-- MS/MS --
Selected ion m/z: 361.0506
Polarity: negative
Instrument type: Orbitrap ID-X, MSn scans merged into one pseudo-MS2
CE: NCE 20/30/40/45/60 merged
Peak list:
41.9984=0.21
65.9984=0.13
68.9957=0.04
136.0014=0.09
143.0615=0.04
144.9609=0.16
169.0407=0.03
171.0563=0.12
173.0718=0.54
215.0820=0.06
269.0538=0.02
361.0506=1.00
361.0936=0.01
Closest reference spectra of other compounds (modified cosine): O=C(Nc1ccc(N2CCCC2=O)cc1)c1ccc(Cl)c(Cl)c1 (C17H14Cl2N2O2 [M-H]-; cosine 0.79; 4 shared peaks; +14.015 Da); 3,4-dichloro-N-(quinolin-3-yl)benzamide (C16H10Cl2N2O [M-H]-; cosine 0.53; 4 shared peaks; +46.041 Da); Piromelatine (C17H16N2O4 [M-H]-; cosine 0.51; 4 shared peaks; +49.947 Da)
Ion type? [M-H]-
Identify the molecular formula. C18H16Cl2N2O2
Structurally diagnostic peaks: 41.9984 = cyanate
Structure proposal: CC(=O)N1CCCc2ccc(NC(=O)c3ccc(Cl)cc3Cl)cc21
